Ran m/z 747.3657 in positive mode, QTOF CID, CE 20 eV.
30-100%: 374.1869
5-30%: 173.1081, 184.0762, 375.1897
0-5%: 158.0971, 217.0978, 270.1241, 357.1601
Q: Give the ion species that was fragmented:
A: [2M+H]+
Q: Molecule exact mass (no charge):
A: 373.1790
Q: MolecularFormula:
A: C23H23N3O2
Q: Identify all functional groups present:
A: amide, lactam, benzene ring
Q: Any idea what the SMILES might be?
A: Cn1c(C(=O)N2CCNC(=O)CC2c2ccccc2)ccc1-c1ccccc1
